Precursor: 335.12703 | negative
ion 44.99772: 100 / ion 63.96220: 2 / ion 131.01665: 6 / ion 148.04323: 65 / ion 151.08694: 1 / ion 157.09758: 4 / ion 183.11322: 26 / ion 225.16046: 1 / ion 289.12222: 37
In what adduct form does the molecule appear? [M+HCOO]-. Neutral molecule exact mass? 290.1300. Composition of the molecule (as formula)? C12H22N2O4S. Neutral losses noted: CH2O2 (formic acid from the adduct) to 289.12222. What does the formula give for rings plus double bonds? 3. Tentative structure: COC1(CNC(=O)N2CCS(=O)(=O)CC2C)CCC1. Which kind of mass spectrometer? Orbitrap ID-X. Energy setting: 20% (normalized).
